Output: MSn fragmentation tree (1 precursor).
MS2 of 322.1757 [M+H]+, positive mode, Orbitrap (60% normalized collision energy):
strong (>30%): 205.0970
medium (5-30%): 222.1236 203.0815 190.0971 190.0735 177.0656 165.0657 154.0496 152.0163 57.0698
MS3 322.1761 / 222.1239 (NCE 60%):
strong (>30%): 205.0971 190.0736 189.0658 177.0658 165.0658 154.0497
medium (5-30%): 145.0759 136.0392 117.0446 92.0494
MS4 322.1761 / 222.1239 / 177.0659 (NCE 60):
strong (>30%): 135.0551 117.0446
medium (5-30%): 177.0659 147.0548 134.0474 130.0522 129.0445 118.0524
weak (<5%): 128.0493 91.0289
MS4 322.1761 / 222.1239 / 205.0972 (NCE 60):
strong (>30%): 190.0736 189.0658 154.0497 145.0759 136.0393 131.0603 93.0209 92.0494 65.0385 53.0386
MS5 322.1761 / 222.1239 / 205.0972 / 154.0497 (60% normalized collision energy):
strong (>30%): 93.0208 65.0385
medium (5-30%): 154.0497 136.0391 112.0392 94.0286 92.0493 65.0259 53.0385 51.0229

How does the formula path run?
C16H24N3O4+, minus C5H8O2 gives C11H16N3O2+, minus C2H7N gives C9H9N2O2+
C16H24N3O4+, minus C5H8O2 gives C11H16N3O2+, minus H3N gives C11H13N2O2+
FORMULA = C16H23N3O4
SMILES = COC(=O)c1ccc(N2CCC(NC(=O)OC(C)(C)C)C2)nc1
